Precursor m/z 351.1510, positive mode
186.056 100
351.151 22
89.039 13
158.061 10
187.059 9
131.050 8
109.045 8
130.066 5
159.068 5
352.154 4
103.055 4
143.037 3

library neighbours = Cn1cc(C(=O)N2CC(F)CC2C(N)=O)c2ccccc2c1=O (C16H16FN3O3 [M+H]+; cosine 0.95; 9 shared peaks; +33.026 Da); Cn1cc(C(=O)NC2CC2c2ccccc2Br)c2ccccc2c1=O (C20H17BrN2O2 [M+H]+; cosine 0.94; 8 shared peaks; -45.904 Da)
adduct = [M+H]+
candidate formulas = C16H22F4N2S (-0.7 ppm), C21H19FN2O2 (+1.9 ppm), C13H18N8O4 (-3.9 ppm), C16H19F5N2O (+5.6 ppm); 73 CHNOPSFCl formulas within 10 ppm
formula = C21H19FN2O2
fragments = 186.056 C11H8NO2+, 158.061 C10H8NO+, 130.066 C9H8N+, 109.045 C7H6F+, 89.039 C7H5+
smiles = Cn1cc(C(=O)N(Cc2cccc(F)c2)C2CC2)c2ccccc2c1=O
name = N-cyclopropyl-N-[(3-fluorophenyl)methyl]-2-methyl-1-oxo-1,2-dihydroisoquinoline-4-carboxamide
instrument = Bruker timsTOF Pro 2
collision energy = stepped 20/40/60 eV
ccs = 181.3
